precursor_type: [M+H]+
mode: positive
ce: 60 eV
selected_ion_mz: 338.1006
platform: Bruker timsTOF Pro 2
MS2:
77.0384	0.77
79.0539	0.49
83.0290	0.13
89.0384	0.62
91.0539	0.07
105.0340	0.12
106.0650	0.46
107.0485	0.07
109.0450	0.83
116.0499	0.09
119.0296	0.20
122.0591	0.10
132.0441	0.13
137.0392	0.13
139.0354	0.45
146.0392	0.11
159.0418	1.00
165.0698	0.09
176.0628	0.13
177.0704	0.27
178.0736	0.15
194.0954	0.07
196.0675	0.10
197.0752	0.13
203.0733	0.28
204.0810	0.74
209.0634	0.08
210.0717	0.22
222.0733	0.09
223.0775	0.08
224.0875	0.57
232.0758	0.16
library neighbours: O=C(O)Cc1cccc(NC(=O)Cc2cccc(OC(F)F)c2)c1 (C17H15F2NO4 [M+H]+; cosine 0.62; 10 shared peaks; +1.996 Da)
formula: C17H14F3NO3
smiles: O=C(O)Cc1cccc(NC(=O)Cc2ccccc2C(F)(F)F)c1
